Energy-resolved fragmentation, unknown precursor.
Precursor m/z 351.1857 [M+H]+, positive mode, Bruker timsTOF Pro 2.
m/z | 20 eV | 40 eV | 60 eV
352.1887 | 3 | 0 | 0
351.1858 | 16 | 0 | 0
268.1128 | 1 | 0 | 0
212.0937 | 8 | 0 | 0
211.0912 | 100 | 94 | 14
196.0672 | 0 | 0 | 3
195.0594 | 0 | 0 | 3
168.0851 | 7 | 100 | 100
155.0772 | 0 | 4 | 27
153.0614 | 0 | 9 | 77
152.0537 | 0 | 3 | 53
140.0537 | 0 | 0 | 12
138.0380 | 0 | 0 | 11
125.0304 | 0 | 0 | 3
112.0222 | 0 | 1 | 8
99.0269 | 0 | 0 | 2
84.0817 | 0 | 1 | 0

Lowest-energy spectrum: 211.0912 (C10H15N2OS+) on top. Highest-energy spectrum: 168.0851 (C9H14NS+) on top.
Formula	C17H26N4O2S
Smiles	CC(C)(C)c1csc(CCNC(=O)N2CC(=O)N(CC3CC3)C2)n1
